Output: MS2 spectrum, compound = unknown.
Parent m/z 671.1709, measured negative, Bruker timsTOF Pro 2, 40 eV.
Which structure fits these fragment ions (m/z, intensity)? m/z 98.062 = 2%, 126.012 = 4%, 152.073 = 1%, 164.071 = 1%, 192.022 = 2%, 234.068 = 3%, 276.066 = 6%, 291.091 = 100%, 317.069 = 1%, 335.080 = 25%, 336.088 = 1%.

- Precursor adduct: [2M-H]-
- Which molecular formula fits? C16H17ClN2O4
- What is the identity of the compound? 1-{[1-(2-chlorophenyl)-2-oxopyrrolidin-3-yl](methyl)carbamoyl}cyclopropane-1-carboxylic acid
- SMILES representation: CN(C(=O)C1(C(=O)O)CC1)C1CCN(c2ccccc2Cl)C1=O
